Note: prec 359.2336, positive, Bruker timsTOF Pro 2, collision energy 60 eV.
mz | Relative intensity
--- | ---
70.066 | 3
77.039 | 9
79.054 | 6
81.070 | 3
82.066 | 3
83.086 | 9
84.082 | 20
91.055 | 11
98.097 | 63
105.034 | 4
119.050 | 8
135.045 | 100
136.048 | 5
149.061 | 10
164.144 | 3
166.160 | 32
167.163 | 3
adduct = [M+H]+
formula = C21H30N2O3
smiles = O=C(CCc1cccc2c1OCO2)NC1CCN(CC2CCCC2)CC1
